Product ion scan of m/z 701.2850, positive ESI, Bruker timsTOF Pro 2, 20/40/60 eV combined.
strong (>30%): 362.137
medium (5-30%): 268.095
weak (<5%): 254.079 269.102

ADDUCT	[2M+Na]+
NEUTRAL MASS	339.1471
FORMULA	C20H21NO4
FRAGMENTS	362.137 C20H21NNaO4+; 268.095 C14H15NNaO3+
SMILES	O=C(O)C1CCCN(C(=O)c2ccccc2COc2ccccc2)C1
